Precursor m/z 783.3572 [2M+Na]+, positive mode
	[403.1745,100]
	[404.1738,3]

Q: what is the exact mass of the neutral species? 380.1848. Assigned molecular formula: C21H24N4O3. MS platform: Bruker timsTOF Pro 2. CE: 20 eV. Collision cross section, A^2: 281.0.
